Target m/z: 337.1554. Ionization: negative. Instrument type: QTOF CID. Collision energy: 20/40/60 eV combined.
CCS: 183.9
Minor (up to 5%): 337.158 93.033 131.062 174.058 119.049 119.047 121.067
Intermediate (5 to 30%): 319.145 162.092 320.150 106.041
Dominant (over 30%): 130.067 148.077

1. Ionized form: [M-H]-
2. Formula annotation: C20H22N2O3
3. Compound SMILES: C(=O)(NC(C)C1COc2ccccc21)NC1c2ccccc2CC1O
